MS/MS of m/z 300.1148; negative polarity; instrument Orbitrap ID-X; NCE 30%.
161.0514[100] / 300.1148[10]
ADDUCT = [M-H]-
FORMULA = C16H16FN3O2
FRAGMENTS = 161.0514 C9H6FN2-
SMILES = CC(C(=O)Nc1cnc2c(F)cccc2c1)C1CCC(=O)N1
